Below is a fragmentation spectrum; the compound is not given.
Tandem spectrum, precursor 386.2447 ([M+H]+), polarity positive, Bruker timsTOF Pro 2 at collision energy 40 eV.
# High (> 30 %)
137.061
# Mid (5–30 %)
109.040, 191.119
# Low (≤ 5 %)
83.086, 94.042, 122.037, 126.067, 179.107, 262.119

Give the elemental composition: C22H31N3O3. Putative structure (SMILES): COc1cc(CNC(=O)c2cnn(C3CCCCC3)c2C)ccc1OC(C)C.
